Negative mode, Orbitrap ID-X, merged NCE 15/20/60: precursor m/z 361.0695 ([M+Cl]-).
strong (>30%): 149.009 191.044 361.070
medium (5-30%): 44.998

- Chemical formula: C14H13F3N4O2
- Anyone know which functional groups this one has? amide, pyridine, trifluoromethyl
- Tentative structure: CC(C(=O)NCc1ccncc1)n1nc(C(F)(F)F)ccc1=O
